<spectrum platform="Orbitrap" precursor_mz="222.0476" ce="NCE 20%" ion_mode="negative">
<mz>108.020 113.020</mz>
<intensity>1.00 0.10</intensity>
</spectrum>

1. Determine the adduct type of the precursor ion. [M-H]-
2. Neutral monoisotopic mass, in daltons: 223.0557
3. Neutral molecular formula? C10H7F2N3O
4. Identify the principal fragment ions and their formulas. 113.020 C6H3F2-, 108.020 C4H2N3O-
5. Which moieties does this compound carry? amide; benzene ring; pyrazole; aryl fluoride
6. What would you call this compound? CRAC intermediate 1
7. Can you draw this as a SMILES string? O=C(Nc1ccn[nH]1)c1c(F)cccc1F
